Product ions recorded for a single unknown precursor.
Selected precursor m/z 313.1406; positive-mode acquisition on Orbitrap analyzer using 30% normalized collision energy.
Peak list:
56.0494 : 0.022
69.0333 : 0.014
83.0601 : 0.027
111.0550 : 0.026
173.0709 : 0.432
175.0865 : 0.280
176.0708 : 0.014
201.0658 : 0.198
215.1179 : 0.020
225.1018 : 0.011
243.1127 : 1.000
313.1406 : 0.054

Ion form [M+H]+; neutral M computed as 313.1406 - 1.0073 = 312.1333.
23 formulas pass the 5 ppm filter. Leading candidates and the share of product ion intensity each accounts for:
C15H16N6O2 -0.5 ppm, 100%
C12H20ClF3N4 +1.5 ppm, 97%
C10H17ClN10 +2.3 ppm, 97%
Fragment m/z 69.0333 (C4H5O+) is derivable from C15H16N6O2 only; C10H17ClN10 lacks the atoms for it.
We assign C15H16N6O2, which fits the MS/MS peaks best (-0.5 ppm; RDBE = 11).
Consistent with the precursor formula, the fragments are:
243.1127 C14H15N2O2+, loss of CH2N4
201.0658 C11H9N2O2+, loss of C4H8N4
175.0865 C10H11N2O+, loss of C5H6N4O
173.0709 C10H9N2O+, loss of C5H8N4O
Fragment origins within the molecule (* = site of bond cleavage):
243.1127 *CCCC(=O)Nc1ccc2c(C)cc(=O)[nH]c2c1
201.0658 *C(=O)Nc1ccc2c(C)cc(=O)[nH]c2c1
175.0865 *Nc1ccc2c(C)cc(=O)[nH]c2c1
173.0709 *Nc1ccc2c(C)cc(=O)[nH]c2c1
Verdict: Cc1cc(=O)[nH]c2cc(NC(=O)CCCn3cnnn3)ccc12 (formula C15H16N6O2).
